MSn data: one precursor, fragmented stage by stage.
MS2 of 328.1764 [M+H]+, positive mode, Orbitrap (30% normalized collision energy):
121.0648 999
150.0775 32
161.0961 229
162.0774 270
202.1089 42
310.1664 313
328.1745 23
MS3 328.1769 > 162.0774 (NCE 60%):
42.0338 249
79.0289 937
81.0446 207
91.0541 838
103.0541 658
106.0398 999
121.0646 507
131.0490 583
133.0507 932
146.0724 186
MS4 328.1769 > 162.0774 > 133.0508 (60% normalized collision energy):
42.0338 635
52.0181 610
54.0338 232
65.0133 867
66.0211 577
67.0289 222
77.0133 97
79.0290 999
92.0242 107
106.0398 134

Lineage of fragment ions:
C17H22N5O2+ -(C10H14O2)-> C7H8N5+ -(CH3N)-> C6H5N4+
formula: C17H21N5O2
smiles: n1cnc(NCC(C)(O)Cc2ccc(OC)cc2)c2ncn(C)c12
